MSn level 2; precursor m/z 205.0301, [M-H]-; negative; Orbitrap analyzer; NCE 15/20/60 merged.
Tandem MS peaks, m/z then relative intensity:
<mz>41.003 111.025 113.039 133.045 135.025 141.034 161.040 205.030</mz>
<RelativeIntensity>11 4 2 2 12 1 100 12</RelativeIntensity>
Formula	C11H7FO3
Smiles	O=C(O)c1cc(F)ccc1-c1ccoc1
